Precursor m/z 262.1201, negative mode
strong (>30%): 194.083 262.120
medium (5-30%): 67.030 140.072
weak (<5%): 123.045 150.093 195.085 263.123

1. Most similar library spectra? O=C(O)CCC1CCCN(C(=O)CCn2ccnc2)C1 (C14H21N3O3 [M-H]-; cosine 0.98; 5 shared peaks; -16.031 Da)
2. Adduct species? [M-H]-
3. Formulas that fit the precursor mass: C13H17N3O3 (+1.5 ppm), C11H19F2N3S (+2.3 ppm), C7H18N7O2P (+5.4 ppm); 11 CHNOPSFCl formulas within 10 ppm
4. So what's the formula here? C13H17N3O3
5. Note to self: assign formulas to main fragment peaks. 194.083 C10H12NO3-, 140.072 C7H10NO2-, 67.030 C3H3N2-
6. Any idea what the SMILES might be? O=C(CCn1cccn1)NC1CC2CC2(C(=O)O)C1
7. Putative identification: rac-(1R,3R,5R)-3-[3-(1H-pyrazol-1-yl)propanamido]bicyclo[3.1.0]hexane-1-carboxylic acid
8. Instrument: Bruker timsTOF Pro 2
9. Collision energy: 20/40/60 eV combined
10. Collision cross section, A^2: 159.2
